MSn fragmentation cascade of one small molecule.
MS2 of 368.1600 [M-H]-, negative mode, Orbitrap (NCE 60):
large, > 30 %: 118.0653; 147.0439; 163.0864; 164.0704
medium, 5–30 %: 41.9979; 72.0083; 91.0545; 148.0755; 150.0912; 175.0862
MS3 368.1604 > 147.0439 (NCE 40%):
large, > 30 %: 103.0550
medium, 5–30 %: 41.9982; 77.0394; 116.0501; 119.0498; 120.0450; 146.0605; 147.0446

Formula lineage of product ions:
C20H22N3O4- -(C13H17O3)-> C7H5N3O-
Which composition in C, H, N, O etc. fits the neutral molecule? C20H23N3O4. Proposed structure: O=C(Cn1nc2c(cc1=O)CCCCC2)NC(Cc1ccccc1)C(=O)O.
